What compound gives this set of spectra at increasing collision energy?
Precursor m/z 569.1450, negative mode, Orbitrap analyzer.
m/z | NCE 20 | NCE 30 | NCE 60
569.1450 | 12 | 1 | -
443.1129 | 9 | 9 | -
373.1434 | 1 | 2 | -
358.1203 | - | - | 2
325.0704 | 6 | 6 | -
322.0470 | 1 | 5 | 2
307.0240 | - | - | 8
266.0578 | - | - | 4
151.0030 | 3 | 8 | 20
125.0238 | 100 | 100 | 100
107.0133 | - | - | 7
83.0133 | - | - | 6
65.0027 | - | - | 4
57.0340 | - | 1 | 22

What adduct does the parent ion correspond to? [M-H]-. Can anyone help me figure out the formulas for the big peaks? 151.0030 C7H3O4-; 125.0238 C6H5O3-; 57.0340 C3H5O-. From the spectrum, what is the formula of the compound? C32H26O10. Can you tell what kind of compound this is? Phenylpropanoids and polyketides > Flavonoids > Biflavonoids and polyflavonoids. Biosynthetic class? Shikimates and Phenylpropanoids > Flavonoids. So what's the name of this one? (-)-CHAMAEJASMENIN B. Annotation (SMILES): c1(C2Oc3cc(O)cc(O)c3C(=O)C2C2C(=O)c3c(O)cc(O)cc3OC2c2ccc(OC)cc2)ccc(OC)cc1.
